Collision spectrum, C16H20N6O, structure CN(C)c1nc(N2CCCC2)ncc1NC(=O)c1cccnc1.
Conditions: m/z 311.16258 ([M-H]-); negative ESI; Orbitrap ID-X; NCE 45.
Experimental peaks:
311.16296 100 C16H19N6O-
265.12042 26 C14H13N6-
232.12009 12 C11H14N5O-
296.13950 11 C15H16N6O-
78.03445 7 C5H4N-
204.08859 7 C9H10N5O-
41.99800 6 CNO-
295.12927 6
